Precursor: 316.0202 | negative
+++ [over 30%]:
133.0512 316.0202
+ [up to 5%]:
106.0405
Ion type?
[M-H]-
Computed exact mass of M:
317.0276
Write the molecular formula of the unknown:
C13H12BrN5
Which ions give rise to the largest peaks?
133.0512 C6H5N4-
Functional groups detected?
benzene ring; aryl bromide
Structure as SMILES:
Cc1nnc2ccc(NCc3ccc(Br)cc3)nn12
Compound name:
N-[(4-bromophenyl)methyl]-3-methyl-[1,2,4]triazolo[4,3-b]pyridazin-6-amine
Instrument:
Orbitrap ID-X
Which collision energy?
20% (normalized)
